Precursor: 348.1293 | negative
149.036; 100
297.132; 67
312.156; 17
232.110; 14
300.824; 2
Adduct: [M+Cl]-
Formula: C15H21F2N3O2
Fragments: 312.156 C15H20F2N3O2-; 297.132 C14H17F2N3O2-; 232.110 C12H14N3O2-; 149.036 C7H5N2O2-
Neutral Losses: ClH (hydrogen chloride) to 312.156
Smiles: COc1ccc(NC(=O)C2CCN(CC(F)F)CC2)c(C)n1
Name: 1-(2,2-difluoroethyl)-N-(6-methoxy-2-methylpyridin-3-yl)piperidine-4-carboxamide
Instrument: Bruker timsTOF Pro 2
Collision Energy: 40 eV
Ccs: 259.8
